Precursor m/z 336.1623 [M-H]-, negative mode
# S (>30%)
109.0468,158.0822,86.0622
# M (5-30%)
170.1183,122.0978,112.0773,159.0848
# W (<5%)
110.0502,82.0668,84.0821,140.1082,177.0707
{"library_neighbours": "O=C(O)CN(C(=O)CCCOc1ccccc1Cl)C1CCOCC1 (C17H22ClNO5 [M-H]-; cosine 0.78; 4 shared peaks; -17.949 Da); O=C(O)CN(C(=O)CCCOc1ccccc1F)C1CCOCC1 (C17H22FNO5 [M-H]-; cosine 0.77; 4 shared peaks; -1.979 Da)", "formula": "C18H24FNO4", "fragments": "170.1183 C9H16NO2-, 158.0822 C7H12NO3-, 122.0978 C8H12N-, 112.0773 C6H10NO-, 109.0468 C7H6F-, 86.0622 C4H8NO-, 84.0821 C5H10N-, 82.0668 C5H8N-", "smiles": "CC(CCc1ccccc1F)C(=O)N(CC(=O)O)C1CCOCC1", "name": "2-[4-(2-fluorophenyl)-2-methyl-N-(oxan-4-yl)butanamido]acetic acid", "instrument": "Bruker timsTOF Pro 2", "collision_energy": "40 eV", "ccs": "181.8"}
